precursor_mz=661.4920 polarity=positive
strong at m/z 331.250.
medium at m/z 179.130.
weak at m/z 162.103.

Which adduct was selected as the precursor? [2M+H]+. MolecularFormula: C19H30N4O. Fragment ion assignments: 331.250 C19H31N4O+, 179.130 C9H15N4+, 162.103 C9H12N3+. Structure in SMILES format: CC1(C)CCCCC1CC(=O)NCc1nnc(C2CC2)n1C1CC1. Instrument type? Bruker timsTOF Pro 2. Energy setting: 20/40/60 eV combined. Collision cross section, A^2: 262.8.
